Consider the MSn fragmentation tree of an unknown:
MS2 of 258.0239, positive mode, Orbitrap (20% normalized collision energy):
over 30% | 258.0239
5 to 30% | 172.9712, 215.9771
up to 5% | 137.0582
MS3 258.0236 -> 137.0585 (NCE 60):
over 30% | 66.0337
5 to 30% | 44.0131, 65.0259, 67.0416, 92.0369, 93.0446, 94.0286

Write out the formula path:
C9H13BrN3O+ -(C3H6Br)-> C6H7N3O+
{"adduct": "[M+H]+", "formula": "C9H12BrN3O", "smiles": "CC(C)NC(=O)c1cc(N)ncc1Br"}
